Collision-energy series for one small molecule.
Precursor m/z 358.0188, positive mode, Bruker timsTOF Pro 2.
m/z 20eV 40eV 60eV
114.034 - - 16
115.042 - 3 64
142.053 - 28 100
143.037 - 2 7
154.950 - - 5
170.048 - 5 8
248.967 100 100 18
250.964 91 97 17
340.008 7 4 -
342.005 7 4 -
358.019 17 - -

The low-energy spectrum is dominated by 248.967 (C10H6BrN2O+), the high-energy spectrum by 142.053 (C9H6N2+).
Ionization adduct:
[M+H]+
For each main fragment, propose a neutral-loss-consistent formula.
248.967 C10H6BrN2O+, 142.053 C9H6N2+
Give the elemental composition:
C16H12BrN3O2
Please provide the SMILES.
O=C(Nc1ccccc1O)c1ccn(-c2cccc(Br)c2)n1
